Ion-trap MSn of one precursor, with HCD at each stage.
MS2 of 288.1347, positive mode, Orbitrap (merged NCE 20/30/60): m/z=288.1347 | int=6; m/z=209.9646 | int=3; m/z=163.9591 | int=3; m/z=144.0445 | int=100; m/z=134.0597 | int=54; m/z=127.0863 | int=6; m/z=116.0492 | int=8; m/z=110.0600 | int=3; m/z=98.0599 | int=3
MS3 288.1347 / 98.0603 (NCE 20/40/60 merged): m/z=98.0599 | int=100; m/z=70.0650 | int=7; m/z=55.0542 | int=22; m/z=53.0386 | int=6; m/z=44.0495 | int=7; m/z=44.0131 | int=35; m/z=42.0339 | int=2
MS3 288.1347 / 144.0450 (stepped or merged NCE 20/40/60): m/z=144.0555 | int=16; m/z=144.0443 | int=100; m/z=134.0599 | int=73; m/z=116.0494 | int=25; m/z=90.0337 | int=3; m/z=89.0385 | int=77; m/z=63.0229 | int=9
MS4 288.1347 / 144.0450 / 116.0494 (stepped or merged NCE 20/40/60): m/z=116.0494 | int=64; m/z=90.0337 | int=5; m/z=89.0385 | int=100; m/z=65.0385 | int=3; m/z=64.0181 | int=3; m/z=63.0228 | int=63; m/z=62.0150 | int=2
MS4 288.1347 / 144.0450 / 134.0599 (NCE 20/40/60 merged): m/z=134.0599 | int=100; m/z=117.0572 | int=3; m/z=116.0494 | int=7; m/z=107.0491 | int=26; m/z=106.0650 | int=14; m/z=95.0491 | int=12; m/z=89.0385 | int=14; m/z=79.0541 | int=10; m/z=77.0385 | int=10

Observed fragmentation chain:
C15H18N3O3+, minus C10H10N2O2 gives C5H8NO+
C15H18N3O3+, minus C6H12N2O2 gives C9H6NO+, minus CO gives C8H6N+
ADDUCT	[M+H]+
FORMULA	C15H17N3O3
SMILES	NC(=O)C1(O)CCN(C(=O)c2cccc3cc[nH]c23)CC1
NAME	4-hydroxy-1-(1H-indole-7-carbonyl)piperidine-4-carboxamide
